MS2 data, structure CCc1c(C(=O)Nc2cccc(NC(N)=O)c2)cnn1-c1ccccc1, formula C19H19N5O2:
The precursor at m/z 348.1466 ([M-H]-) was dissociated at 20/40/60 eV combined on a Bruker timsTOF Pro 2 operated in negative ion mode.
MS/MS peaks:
(78.035,16) (C5H4N-)
(92.051,53) (C6H6N-)
(107.062,23) (C6H7N2-)
(133.041,12) (C7H5N2O-)
(171.093,94) (C11H11N2-)
(305.142,67) (C18H17N4O-)
(348.147,100) (C19H18N5O2-)
Collision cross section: 191.4
